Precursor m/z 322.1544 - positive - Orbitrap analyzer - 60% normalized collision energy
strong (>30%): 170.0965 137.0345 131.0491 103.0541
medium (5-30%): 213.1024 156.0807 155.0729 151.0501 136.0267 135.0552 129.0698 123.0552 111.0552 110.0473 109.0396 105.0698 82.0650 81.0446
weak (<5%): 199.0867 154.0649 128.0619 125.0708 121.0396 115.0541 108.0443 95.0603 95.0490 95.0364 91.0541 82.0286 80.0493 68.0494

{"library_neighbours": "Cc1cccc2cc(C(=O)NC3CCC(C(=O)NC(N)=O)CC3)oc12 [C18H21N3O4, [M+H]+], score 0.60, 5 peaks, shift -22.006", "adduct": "[M+H]+", "formula": "C19H19N3O2", "smiles": "COc1ncccc1NC(=O)CC(c1ccccc1)n1cccc1", "name": "N-(2-methoxypyridin-3-yl)-3-phenyl-3-(1H-pyrrol-1-yl)propanamide"}
